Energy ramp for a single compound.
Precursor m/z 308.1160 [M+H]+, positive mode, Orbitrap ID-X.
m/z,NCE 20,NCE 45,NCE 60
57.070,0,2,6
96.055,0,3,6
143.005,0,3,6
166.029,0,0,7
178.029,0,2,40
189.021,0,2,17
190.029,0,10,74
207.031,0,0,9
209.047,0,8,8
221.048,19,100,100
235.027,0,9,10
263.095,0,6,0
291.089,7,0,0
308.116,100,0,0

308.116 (C15H19ClN3O2+) rules the low-energy spectrum, and 221.048 (C11H10ClN2O+) rules the high-energy one.
- For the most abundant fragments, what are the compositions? 221.048 C11H10ClN2O+; 189.021 C10H6ClN2+
- What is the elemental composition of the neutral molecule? C15H18ClN3O2
- Structure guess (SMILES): COc1ccc2ncc(Cl)c(NCC(C)(C)C(N)=O)c2c1
